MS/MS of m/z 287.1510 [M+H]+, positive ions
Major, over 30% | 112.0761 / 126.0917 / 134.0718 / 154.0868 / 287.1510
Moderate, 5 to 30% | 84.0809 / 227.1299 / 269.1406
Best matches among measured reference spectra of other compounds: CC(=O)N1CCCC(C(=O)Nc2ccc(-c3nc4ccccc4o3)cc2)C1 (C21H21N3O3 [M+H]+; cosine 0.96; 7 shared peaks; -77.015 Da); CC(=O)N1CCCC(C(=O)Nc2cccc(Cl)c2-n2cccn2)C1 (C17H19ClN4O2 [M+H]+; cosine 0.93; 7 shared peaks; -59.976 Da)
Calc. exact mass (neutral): 286.1430
Identify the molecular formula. C15H18N4O2
Which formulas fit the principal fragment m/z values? 269.1406 C15H17N4O+; 227.1299 C13H15N4+; 154.0868 C8H12NO2+; 134.0718 C7H8N3+; 126.0917 C7H12NO+; 112.0761 C6H10NO+; 84.0809 C5H10N+
Which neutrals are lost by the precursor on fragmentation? H2O (water) to 269.1406
Propose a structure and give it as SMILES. CC(=O)N1CCCC(C(=O)Nc2ccc3c[nH]nc3c2)C1
Library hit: 1-acetyl-N-(2H-indazol-6-yl)piperidine-3-carboxamide
Instrument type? Bruker timsTOF Pro 2
Which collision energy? 20 eV
CCS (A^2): 170.7
